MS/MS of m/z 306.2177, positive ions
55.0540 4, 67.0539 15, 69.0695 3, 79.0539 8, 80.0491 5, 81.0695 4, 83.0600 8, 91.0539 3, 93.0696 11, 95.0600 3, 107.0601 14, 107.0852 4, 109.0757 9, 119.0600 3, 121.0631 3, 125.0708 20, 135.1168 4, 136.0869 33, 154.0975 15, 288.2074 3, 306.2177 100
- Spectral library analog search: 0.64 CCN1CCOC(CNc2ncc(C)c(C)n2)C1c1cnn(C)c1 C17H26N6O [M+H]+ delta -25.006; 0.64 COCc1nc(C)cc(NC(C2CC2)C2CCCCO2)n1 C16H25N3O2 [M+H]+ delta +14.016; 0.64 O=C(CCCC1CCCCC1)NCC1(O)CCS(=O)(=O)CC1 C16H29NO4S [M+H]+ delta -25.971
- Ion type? [M+H]+
- MolecularFormula: C17H27N3O2
- Parent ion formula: C17H28N3O2+
- Mass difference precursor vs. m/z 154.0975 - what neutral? C10H16O
- Translate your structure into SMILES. C(=O)(CCCC1CCCCC1)N1CC(O)(c2ccnn2C)C1
- Which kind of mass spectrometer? Orbitrap ID-X
- Energy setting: NCE 15/20/60 merged
